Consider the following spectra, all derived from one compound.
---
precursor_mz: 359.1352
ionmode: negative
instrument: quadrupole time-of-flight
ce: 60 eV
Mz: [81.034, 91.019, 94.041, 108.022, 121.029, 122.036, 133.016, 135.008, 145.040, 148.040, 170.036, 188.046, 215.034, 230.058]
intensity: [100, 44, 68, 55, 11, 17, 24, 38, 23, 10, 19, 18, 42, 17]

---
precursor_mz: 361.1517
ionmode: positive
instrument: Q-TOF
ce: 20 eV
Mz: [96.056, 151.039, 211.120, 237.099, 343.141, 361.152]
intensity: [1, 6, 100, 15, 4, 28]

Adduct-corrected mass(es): 360.1425 from 359.1352 as [M-H]-, 360.1444 from 361.1517 as [M+H]+.
formula: C17H20N4O5
fragments: from the [M+H]+ precursor, 343.141 C17H19N4O4+, 237.099 C10H13N4O3+, 211.120 C9H15N4O2+, 151.039 C8H7O3+
smiles: COc1ccc(C(=O)Nc2ccn(CC(=O)N3CCOCC3)n2)c(O)c1
